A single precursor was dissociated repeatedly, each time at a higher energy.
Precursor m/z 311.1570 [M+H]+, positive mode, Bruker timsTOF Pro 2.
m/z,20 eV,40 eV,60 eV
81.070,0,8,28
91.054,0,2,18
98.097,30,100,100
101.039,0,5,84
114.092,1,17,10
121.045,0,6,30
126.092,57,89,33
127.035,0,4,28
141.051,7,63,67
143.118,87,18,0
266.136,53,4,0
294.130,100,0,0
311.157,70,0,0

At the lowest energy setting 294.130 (C16H18F2NO2+) is the base peak; at the highest, 98.097 (C6H12N+) is.
Label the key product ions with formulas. 294.130 C16H18F2NO2+, 266.136 C15H18F2NO+, 143.118 C7H15N2O+, 141.051 C8H7F2+, 127.035 C7H5F2+, 126.092 C7H12NO+, 121.045 C8H6F+, 114.092 C6H12NO+. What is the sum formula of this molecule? C16H20F2N2O2. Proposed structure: C(CC(=O)N1CC(C(N)=O)CCC1C)c1cccc(F)c1F.
